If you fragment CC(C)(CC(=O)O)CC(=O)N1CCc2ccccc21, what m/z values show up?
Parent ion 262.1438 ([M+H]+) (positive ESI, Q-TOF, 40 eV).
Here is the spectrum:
[146.061 100] "C9H8NO+", [128.050 91] "C9H6N+", [216.139 30] "C14H18NO+", [120.081 26] "C8H10N+", [118.066 25] "C8H8N+", [83.050 16] "C5H7O+", [91.055 3] "C7H7+"
